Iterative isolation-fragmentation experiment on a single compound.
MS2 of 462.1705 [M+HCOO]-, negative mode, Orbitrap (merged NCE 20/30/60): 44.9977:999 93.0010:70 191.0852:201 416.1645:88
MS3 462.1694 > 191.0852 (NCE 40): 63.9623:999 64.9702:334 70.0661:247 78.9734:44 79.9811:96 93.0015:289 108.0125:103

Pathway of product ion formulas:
C22H28N3O6S- -(C15H13NO4)-> C7H15N2O2S-
- Formula: C21H27N3O4S
- Annotation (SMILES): CCS(=O)(=O)N1CCC(NC(=O)NCc2cccc(Oc3ccccc3)c2)CC1
